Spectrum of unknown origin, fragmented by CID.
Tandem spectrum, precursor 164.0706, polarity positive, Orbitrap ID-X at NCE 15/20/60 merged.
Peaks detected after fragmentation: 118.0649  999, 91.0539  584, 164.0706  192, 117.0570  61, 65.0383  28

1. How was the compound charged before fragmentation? [M+H]+
2. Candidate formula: C9H9NO2
3. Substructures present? carboxylic acid; aniline nitrogen; benzene ring
4. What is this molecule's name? Indoline-3-carboxylic acid
5. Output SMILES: O=C(O)C1CNc2ccccc21
